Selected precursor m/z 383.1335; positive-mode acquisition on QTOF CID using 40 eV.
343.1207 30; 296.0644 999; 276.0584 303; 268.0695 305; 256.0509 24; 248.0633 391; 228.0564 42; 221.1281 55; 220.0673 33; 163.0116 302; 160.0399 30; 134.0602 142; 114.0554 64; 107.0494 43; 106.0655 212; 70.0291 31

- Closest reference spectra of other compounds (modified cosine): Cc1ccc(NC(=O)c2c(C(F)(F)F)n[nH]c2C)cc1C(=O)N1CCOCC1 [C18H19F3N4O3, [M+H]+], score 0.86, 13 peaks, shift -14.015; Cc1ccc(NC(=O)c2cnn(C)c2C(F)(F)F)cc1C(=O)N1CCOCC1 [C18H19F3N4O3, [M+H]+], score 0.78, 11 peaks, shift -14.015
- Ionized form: [M+H]+
- Which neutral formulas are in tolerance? C11H23Cl2F3N6O (-0.1 ppm), C14H19ClN8O3 (-1.7 ppm), C13H23ClN4O7 (+1.8 ppm), C17H17F3N4O3 (+2.5 ppm), C9H25ClF2N8S2 (-9.9 ppm); 139 CHNOPSFCl formulas within 10 ppm
- Identify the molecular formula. C17H17F3N4O3
- Which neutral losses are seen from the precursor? C4H9NO (morpholine) to 296.0644
- Suggested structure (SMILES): Cc1ccc(NC(=O)c2[nH]ncc2C(F)(F)F)cc1C(=O)N1CCOCC1
